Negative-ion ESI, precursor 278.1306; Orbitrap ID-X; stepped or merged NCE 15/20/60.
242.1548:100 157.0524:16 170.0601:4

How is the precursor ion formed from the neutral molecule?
[M+Cl]-
Neutral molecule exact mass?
243.1623
Formula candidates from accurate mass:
C11H21F4N (+0.8 ppm), C9H18FN7 (+1.8 ppm), C6H19F2N7O (-2.9 ppm), C16H21NO (-4.6 ppm)
Write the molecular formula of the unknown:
C16H21NO
Which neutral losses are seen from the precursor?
ClH (hydrogen chloride) to 242.1548
Anyone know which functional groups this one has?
benzene ring, pyridine
Annotated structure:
CCCCCCCc1cc(=O)c2ccccc2[nH]1
Putative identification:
2-heptylquinolin-4(1H)-one
Natural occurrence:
Ruta graveolens, Pseudomonas aeruginosa
